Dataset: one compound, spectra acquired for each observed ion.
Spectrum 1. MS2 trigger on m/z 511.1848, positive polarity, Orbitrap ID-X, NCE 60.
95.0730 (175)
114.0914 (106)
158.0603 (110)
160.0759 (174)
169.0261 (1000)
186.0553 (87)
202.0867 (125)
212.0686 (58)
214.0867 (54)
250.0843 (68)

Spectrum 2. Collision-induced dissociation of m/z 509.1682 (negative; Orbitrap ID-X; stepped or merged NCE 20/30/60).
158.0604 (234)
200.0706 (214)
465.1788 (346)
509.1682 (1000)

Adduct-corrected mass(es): 510.1775 from 511.1848 as [M+H]+, 510.1755 from 509.1682 as [M-H]-.
formula: C28H25F3N2O4
fragments: from the [M+H]+ precursor, 202.0867 C12H12NO2+, 169.0261 C9H4F3+, 160.0759 C10H10NO+, 158.0603 C10H8NO+, 95.0730 C6H9N+
smiles: COc1ccc2nccc(C(=O)CCC3CCN(CC#Cc4cc(F)cc(F)c4F)CC3C(=O)O)c2c1
